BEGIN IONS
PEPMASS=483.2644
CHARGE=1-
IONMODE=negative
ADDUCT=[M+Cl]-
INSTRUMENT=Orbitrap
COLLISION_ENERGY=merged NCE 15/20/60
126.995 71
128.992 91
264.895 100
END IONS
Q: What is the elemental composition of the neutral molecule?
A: C26H36N6O
Q: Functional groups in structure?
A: amide, tertiary amine, benzene ring, piperidine, pyrrolidine, pyrimidine
Q: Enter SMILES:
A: O=C(NC1CCN(Cc2ccccc2)CC1)C1CCN(c2cncnc2N2CCCC2)CC1
Q: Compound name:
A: N-(1-BENZYLPIPERIDIN-4-YL)-1-[4-(PYRROLIDIN-1-YL)PYRIMIDIN-5-YL]PIPERIDINE-4-CARBOXAMIDE
